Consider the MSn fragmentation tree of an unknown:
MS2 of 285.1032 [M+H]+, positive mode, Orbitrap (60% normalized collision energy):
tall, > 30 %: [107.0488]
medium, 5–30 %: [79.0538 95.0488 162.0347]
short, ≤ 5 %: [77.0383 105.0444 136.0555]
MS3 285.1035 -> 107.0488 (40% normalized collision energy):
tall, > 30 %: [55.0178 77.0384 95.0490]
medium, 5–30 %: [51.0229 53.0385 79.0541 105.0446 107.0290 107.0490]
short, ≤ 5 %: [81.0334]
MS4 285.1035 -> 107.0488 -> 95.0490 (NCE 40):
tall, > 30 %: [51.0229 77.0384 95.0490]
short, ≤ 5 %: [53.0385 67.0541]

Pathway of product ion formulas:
C16H14FN2O2+ -(C9H7FN2O)-> C7H7O+ -(C)-> C6H7O+
Q: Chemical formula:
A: C16H13FN2O2
Q: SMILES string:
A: c1c(C(=O)NCc2cccc(O)c2)[nH]c2ccc(F)cc12
